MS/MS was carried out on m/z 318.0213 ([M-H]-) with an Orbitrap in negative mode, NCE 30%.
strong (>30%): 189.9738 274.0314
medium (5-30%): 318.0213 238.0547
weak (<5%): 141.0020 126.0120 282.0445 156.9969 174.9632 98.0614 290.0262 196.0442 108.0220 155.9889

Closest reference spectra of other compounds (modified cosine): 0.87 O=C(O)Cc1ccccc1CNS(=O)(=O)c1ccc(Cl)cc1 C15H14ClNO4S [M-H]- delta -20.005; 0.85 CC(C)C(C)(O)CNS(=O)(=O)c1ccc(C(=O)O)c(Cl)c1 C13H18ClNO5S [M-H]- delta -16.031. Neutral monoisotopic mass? 319.0281. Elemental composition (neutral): C12H14ClNO5S. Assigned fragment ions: 274.0314 C11H13ClNO3S-; 238.0547 C11H12NO3S-; 189.9738 C6H5ClNO2S-. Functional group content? carboxylic acid, alcohol, sulfonamide, benzene ring, piperidine, aryl chloride. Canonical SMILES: O=C(O)C1(O)CCCN(S(=O)(=O)c2ccccc2Cl)C1.
